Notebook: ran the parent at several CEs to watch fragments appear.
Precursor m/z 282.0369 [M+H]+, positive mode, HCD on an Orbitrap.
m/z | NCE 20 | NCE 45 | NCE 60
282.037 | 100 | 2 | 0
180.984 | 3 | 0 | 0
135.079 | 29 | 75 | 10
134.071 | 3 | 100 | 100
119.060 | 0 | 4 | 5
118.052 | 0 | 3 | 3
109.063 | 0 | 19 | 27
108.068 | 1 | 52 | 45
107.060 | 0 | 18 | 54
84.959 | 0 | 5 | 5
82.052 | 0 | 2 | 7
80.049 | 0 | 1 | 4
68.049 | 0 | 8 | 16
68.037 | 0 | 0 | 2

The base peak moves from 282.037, C11H12N3O2S2+, at the lowest energy to 134.071, C7H8N3+, at the highest.
Fragments: 135.079 C7H9N3+, 134.071 C7H8N3+, 109.063 C5H7N3+, 108.068 C6H8N2+, 107.060 C6H7N2+
Formula: C11H11N3O2S2
Smiles: O=S(=O)(Nc1cnc(C2CC2)nc1)c1ccsc1
